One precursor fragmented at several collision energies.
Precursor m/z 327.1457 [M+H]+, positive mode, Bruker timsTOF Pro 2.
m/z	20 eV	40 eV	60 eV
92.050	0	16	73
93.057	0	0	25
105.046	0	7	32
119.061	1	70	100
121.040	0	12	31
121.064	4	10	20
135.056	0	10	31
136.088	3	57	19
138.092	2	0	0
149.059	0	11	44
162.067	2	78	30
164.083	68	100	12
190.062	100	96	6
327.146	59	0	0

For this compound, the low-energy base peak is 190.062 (C9H8N3O2+) and the high-energy base peak is 119.061 (C7H7N2+).
Proposed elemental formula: C17H18N4O3. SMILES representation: c1cc(CNC(=O)Nc2cc(-c3ccco3)nn2C)cc(OC)c1.
